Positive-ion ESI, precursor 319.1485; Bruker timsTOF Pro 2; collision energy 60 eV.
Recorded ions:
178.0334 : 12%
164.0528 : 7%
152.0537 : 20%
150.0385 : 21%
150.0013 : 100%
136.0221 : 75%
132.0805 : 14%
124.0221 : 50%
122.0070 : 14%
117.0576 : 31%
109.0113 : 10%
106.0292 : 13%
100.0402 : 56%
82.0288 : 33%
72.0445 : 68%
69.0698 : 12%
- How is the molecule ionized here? [M+H]+
- Give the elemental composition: C17H22N2O2S
- What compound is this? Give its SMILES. C1CCC1CNC(=O)CCC(=O)N1CCSc2ccccc21
